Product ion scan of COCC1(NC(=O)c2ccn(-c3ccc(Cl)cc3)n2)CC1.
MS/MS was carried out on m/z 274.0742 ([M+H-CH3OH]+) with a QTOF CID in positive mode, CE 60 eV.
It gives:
- BIG PEAKS, >30%: 115.043, 142.053
- MID-SIZE PEAKS, 5-30%: 74.016, 75.023, 90.047, 111.000, 114.035, 139.007, 150.012
- SMALL PEAKS, <5%: 89.041, 205.029
CCS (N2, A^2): 164.7
